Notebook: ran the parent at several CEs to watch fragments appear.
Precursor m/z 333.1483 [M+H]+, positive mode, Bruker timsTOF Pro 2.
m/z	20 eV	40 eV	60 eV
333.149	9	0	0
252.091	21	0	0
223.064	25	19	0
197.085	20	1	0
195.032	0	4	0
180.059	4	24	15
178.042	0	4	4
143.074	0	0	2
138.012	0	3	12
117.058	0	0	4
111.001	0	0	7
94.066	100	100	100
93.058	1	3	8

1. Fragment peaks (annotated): 252.091 C12H15ClN3O+; 223.064 C11H12ClN2O+; 197.085 C10H14ClN2+; 180.059 C10H11ClN+; 138.012 C7H5ClN+; 94.066 C6H8N+
2. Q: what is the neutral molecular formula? C17H21ClN4O
3. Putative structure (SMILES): Cn1cccc1CNC(=O)NC1CCN(c2ccc(Cl)cc2)C1
